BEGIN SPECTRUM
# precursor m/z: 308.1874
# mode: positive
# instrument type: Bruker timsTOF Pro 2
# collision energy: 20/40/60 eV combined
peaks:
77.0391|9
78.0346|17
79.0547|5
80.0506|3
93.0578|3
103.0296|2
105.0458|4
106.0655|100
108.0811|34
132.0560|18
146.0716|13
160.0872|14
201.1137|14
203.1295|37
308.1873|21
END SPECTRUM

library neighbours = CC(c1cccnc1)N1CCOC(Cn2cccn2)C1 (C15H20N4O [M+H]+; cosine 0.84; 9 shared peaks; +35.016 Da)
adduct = [M+H]+
formula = C18H21N5
precursor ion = C18H22N5+
fragments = 203.1295 C11H15N4+, 132.0560 C7H6N3+, 108.0811 C7H10N+, 106.0655 C7H8N+, 78.0346 C5H4N+
smiles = CC(c1cccnc1)N1CCCN(c2ncccc2C#N)CC1
